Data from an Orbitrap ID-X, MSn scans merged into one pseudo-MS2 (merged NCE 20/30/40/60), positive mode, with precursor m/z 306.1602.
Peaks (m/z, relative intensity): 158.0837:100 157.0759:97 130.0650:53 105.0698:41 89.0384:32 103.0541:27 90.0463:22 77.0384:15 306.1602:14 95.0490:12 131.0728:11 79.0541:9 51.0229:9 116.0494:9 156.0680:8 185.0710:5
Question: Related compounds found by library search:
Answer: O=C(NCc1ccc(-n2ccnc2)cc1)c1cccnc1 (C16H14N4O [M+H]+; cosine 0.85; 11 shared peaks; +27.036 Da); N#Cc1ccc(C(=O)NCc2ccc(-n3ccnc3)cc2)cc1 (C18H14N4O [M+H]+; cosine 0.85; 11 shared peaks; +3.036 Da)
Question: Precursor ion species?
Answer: [M+H]+
Question: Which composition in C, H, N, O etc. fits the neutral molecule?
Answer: C19H19N3O
Question: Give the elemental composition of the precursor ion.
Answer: C19H20N3O+
Question: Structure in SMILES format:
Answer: Cc1ccc(C)c(C(=O)NCc2ccc(-n3ccnc3)cc2)c1
Question: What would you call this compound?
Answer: N-{[4-(1H-IMIDAZOL-1-YL)PHENYL]METHYL}-2,5-DIMETHYLBENZAMIDE
